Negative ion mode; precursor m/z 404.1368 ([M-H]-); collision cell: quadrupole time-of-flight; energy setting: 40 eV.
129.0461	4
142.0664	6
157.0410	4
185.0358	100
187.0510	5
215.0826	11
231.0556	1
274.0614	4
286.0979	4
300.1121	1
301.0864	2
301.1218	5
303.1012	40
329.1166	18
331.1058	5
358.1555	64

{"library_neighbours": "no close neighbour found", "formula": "C21H19N5O4", "fragments": "215.0826 C12H11N2O2-; 187.0510 C10H7N2O2-; 185.0358 C10H5N2O2-; 142.0664 C10H8N-; 129.0461 C8H5N2-", "smiles": "CCn1nnc2cc(C(=O)Nc3ccc(OCC(=O)OC)c4ncccc34)ccc21"}
